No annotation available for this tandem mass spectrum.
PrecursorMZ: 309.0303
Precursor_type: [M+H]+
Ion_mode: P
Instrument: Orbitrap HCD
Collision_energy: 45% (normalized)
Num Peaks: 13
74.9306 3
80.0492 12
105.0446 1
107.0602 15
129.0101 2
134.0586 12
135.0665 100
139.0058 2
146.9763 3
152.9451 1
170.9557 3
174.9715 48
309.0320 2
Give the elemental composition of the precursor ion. C13H11Cl2N4O+
m/z 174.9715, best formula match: C7H5Cl2O+
Which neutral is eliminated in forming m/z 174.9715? C6H6N4
Which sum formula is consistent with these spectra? C13H10Cl2N4O
Determine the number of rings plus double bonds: 10
Best-matching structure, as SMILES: Oc1c(Cl)cc(Cl)cc1CNc1ccc2n[nH]nc2c1
